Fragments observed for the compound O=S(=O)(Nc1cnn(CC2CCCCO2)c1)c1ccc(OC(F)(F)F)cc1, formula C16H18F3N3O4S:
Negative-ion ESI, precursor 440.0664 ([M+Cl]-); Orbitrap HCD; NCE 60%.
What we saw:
404.0917	16
305.0093	11
224.9840	100
84.9902	50
